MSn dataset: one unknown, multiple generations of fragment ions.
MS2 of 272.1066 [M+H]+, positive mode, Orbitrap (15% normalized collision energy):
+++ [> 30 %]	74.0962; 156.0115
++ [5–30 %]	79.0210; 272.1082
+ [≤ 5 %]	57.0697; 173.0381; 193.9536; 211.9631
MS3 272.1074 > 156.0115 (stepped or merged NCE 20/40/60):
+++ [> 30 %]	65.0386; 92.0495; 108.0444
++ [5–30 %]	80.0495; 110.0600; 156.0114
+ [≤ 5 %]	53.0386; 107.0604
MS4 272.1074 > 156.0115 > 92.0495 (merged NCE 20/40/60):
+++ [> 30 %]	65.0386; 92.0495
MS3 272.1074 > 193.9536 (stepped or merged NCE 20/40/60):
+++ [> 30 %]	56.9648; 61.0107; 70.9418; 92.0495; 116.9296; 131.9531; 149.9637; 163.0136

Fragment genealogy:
C11H18N3O3S+ -(C5H12N2O)-> C6H6NO2S+ -(O2S)-> C6H6N+
{"formula": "C11H17N3O3S", "smiles": "CCCCNC(=O)NS(=O)(=O)c1ccc(N)cc1", "name": "Carbutamide"}
